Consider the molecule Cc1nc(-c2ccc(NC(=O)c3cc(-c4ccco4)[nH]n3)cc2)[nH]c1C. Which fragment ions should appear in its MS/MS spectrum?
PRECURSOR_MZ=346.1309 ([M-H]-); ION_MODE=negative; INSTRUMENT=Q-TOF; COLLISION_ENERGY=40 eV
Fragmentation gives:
Mz=92.015, height=19; Mz=133.042, height=18, id=C7H5N2O-; Mz=186.103, height=3, id=C11H12N3-; Mz=195.079, height=2; Mz=210.104, height=14, id=C13H12N3-; Mz=212.083, height=100, id=C12H10N3O-; Mz=303.126, height=13
CCS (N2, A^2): 198.0
